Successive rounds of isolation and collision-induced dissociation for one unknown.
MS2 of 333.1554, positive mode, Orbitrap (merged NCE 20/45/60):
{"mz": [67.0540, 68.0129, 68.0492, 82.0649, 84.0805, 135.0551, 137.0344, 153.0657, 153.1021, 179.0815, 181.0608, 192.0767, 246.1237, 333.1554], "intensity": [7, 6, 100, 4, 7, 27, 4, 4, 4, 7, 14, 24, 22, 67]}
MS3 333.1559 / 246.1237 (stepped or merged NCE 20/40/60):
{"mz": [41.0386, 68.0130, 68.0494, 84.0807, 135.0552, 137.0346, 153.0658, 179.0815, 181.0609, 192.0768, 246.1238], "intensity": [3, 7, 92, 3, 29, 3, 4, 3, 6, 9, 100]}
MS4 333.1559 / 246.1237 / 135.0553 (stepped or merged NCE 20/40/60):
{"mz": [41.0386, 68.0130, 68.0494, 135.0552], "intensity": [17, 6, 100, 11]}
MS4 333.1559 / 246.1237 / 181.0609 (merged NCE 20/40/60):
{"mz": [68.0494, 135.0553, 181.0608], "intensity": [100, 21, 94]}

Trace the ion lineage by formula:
C16H21N4O4+, minus C3H5NO2 gives C13H16N3O2+, minus C6H9NO gives C7H7N2O+
Precursor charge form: [M+H]+. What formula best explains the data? C16H20N4O4. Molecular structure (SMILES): O=C(c1cc(=O)[nH]c(C2CC2)n1)N1CCC(N2CCOC2=O)CC1.
